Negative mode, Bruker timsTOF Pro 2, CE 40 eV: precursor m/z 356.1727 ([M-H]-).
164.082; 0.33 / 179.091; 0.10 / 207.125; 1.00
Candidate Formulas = C18H23N5O3 (-0.3 ppm), C12H29Cl2N7O (-3.0 ppm), C17H27NO7 (+3.4 ppm), C15H24FN5O4 (-3.5 ppm), C13H29F2N5S2 (-9.1 ppm); 44 CHNOPSFCl formulas within 10 ppm
Formula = C18H23N5O3
Smiles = O(C)c1cc(CC(=O)N2CCC(c3cc(O)nc(N(C)C)n3)C2)ccn1
Name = 1-{3-[2-(dimethylamino)-6-hydroxypyrimidin-4-yl]pyrrolidin-1-yl}-2-(2-methoxypyridin-4-yl)ethan-1-one
